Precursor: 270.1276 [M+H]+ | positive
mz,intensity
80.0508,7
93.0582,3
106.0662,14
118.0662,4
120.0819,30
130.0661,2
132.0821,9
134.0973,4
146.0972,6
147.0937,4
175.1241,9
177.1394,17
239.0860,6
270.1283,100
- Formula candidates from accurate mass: C12H19N3O2S (+2.0 ppm), C10H21FNO4P (+4.1 ppm), C17H16FNO (-4.7 ppm), C7H20ClN7S (+5.1 ppm); 18 CHNOPSFCl formulas within 10 ppm
- What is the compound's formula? C12H19N3O2S
- What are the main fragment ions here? 177.1394 C11H17N2+, 175.1241 C11H15N2+, 132.0821 C9H10N+, 120.0819 C8H10N+, 106.0662 C7H8N+
- Equivalents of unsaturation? 5
- List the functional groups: sulfonamide, pyridine
- Report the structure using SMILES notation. CNS(=O)(=O)N1CCCC(c2ccncc2)CC1
- MS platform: Bruker timsTOF Pro 2
- Energy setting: stepped 20/40/60 eV
- CCS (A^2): 155.8
